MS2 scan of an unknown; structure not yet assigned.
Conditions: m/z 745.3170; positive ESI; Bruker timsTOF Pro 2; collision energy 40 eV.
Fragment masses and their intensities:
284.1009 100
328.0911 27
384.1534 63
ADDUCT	[2M+Na]+
FORMULA	C18H23N3O5
SMILES	Cn1c(=O)oc2cc(NC(=O)C3CCN(C(=O)OC(C)(C)C)C3)ccc21
NAME	tert-butyl 3-[(3-methyl-2-oxo-2,3-dihydro-1,3-benzoxazol-6-yl)carbamoyl]pyrrolidine-1-carboxylate
